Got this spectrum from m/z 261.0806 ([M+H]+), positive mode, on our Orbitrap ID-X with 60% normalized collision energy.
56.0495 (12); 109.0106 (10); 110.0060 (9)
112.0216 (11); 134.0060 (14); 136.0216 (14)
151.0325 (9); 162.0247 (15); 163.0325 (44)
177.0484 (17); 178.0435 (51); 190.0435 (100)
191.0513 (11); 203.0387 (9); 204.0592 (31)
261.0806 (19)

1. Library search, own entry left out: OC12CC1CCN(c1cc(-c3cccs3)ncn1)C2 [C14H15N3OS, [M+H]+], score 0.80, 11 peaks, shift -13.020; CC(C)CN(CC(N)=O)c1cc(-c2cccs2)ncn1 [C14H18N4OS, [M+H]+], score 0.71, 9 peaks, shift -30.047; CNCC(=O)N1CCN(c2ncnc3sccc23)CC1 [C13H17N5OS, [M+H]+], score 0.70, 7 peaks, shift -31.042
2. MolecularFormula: C12H12N4OS
3. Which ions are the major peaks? 204.0592 C10H10N3S+, 190.0435 C9H8N3S+, 178.0435 C8H8N3S+, 163.0325 C8H7N2S+, 162.0247 C8H6N2S+
4. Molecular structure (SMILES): O=C1CN(c2cc(-c3cccs3)ncn2)CCN1
5. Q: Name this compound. 4-[6-(thiophen-2-yl)pyrimidin-4-yl]piperazin-2-one
